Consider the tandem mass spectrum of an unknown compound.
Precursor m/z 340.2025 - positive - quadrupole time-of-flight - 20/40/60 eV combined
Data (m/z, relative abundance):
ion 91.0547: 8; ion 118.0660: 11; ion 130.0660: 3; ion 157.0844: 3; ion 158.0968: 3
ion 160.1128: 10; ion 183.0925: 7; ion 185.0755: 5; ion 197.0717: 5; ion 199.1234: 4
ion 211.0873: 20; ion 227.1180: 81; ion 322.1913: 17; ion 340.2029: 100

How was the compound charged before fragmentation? [M+H]+. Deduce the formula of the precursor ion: C20H26N3O2+. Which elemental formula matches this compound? C20H25N3O2. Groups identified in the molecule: amide, alcohol, benzene ring, pyrrolidine, pyrazole. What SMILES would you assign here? c1cc(-n2ncc(C(=O)N3CC(O)C4(CC4)C3)c2C(C)C)ccc1C.
